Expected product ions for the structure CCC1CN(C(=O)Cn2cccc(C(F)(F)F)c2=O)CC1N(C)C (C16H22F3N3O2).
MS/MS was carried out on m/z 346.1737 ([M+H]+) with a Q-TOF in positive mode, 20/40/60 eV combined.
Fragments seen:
|ProductMz|rel. int. [%]|Annotation|
|-----|-----|-----|
|87.0922|7|C4H11N2+|
|98.0972|4|C6H12N+|
|128.0314|3||
|143.1552|23|C8H19N2+|
|146.0222|17|C6H3F3N+|
|148.0378|51|C6H5F3N+|
|176.0329|44|C7H5F3NO+|
|204.0276|42|C8H5F3NO2+|
|346.1739|100|C16H23F3N3O2+|
Collision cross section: 167.1
